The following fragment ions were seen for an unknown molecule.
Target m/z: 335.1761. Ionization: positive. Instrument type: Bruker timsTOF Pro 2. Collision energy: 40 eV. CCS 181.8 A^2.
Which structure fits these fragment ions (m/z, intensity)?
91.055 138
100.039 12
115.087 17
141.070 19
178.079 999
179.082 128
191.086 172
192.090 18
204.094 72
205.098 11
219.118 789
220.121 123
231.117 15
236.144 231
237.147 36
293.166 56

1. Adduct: [M+H]+
2. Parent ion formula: C21H23N2O2+
3. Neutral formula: C21H22N2O2
4. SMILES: CC(=O)NCC(=O)NCC1CC2c3ccccc3C1c1ccccc12
